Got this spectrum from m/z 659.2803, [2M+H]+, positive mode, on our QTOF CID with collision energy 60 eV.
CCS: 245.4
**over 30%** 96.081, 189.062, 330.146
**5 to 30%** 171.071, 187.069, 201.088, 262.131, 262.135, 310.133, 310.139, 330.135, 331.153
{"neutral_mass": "329.1351", "formula": "C15H18F3N3O2", "fragments": "262.135 C14H17FN3O+, 96.081 C6H10N+", "rdbe": "7", "smiles": "O=C(C1CCc2[nH]nc(C(F)(F)F)c2C1)N1CC(O)(C2CC2)C1"}
